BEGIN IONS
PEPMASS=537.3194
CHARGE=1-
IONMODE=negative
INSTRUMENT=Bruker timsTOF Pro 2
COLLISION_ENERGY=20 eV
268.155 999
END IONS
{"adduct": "[2M-H]-", "neutral_mass": "269.1627", "formula": "C14H23NO4", "precursor_ion": "C28H45N2O8-", "fragments": "268.155 C14H22NO4-"}
